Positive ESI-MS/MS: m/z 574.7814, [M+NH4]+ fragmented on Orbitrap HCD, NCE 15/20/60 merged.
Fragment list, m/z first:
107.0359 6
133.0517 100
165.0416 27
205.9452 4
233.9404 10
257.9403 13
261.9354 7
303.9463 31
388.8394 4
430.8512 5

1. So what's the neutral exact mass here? 556.7482
2. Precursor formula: C9H10I3N2O3+
3. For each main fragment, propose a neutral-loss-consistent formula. 430.8512 C9H7I2NO3+, 388.8394 C7H5I2NO2+, 303.9463 C9H7INO3+, 257.9403 C8H5INO+
4. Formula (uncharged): C9H6I3NO3
5. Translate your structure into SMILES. CC(=O)Nc1c(I)cc(I)c(C(=O)O)c1I
6. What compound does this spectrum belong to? Acetrizoic acid
